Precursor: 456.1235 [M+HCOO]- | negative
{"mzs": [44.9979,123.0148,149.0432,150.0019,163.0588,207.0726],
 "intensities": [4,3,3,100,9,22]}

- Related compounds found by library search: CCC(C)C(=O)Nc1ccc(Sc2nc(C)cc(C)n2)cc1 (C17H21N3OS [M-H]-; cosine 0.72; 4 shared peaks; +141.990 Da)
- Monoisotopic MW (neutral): 411.1253
- Neutral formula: C21H21N3O4S
- Assign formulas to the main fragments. 207.0726 C11H13NOS-, 150.0019 C7H4NOS-, 44.9979 CHO2-
- Note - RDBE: 13
- 2D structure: CCCCC(=O)Nc1ccc(SCc2nnc(-c3ccc4c(c3)OCO4)o2)cc1
- What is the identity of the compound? N-[4-({[5-(2H-1,3-BENZODIOXOL-5-YL)-1,3,4-OXADIAZOL-2-YL]METHYL}SULFANYL)PHENYL]PENTANAMIDE
- Instrument: Orbitrap ID-X
- CE: NCE 60%
